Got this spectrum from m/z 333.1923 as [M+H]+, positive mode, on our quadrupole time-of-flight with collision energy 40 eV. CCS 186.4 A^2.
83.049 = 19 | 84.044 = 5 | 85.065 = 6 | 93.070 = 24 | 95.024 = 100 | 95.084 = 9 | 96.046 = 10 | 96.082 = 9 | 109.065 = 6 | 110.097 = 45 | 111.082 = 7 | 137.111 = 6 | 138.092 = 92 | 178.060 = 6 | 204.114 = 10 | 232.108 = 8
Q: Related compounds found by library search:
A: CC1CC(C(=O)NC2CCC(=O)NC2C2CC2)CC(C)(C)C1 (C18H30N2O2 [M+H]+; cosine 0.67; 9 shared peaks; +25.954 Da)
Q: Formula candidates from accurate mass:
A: C17H24N4O3 (+0.6 ppm), C14H25FN4O4 (-2.9 ppm), C12H25ClN8O (+3.1 ppm), C17H24F4N2 (-7.6 ppm); 25 CHNOPSFCl formulas within 10 ppm
Q: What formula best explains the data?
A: C17H24N4O3
Q: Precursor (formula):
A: C17H25N4O3+
Q: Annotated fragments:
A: 138.092 C8H12NO+; 110.097 C7H12N+; 95.024 C4H3N2O+
Q: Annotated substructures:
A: amide, lactam, pyrazole
Q: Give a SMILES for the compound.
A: O=C1CCC(NC(=O)c2ccnn2C2CCOCC2)C(C2CC2)N1
